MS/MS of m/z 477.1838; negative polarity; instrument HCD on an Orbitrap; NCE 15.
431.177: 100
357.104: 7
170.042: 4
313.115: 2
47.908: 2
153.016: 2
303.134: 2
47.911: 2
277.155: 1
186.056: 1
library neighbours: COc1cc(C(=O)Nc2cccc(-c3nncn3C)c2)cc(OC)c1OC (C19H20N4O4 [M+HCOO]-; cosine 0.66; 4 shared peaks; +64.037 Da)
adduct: [M+HCOO]-
candidate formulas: C17H28N4O9 (-0.1 ppm), C23H26F2N2O4 (-1.1 ppm), C26H25FN2O3 (+1.6 ppm); 83 CHNOPSFCl formulas within 5 ppm
formula: C23H26F2N2O4
neutral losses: CH2O2 (formic acid from the adduct) to 431.177
rdbe: 11
smiles: c1ccccc1C(NC(=O)C(C)NC(=O)Cc1cc(F)cc(F)c1)C(=O)OC(C)(C)C
name: dapt
